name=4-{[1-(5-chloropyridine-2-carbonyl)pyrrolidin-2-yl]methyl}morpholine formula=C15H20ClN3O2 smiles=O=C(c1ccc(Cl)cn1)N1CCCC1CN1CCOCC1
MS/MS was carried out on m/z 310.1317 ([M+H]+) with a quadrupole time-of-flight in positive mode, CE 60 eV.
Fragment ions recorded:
**strong** 111.9951
**medium** 76.0185,139.9903
**weak** 126.0111
CCS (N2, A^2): 171.5
